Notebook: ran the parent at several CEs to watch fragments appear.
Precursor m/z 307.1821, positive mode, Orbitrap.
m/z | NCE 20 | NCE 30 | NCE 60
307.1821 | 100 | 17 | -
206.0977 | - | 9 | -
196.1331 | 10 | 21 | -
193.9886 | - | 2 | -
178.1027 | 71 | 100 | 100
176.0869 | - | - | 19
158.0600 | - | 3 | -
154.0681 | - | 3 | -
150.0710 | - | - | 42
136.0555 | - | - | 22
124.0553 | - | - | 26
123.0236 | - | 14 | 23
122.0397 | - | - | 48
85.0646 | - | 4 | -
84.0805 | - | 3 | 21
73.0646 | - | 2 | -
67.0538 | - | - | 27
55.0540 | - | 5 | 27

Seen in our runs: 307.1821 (C17H24FN2O2+) tops the low-energy scan, 178.1027 (C11H13FN+) tops the high-energy scan.
Q: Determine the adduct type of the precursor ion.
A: [M+H]+
Q: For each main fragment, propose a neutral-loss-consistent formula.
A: 196.1331 C11H18NO2+; 178.1027 C11H13FN+; 176.0869 C11H11FN+; 150.0710 C9H9FN+; 136.0555 C8H7FN+; 124.0553 C7H7FN+; 122.0397 C7H5FN+; 84.0805 C5H10N+
Q: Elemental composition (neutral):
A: C17H23FN2O2
Q: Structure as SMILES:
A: O=C(NC1CCCN(c2ccccc2F)C1)C1CCOCC1
